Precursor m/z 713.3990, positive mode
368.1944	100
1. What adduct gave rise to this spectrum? [2M+Na]+
2. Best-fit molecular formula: C19H27N3O3
3. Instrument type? Bruker timsTOF Pro 2
4. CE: stepped 20/40/60 eV
5. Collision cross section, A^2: 259.6
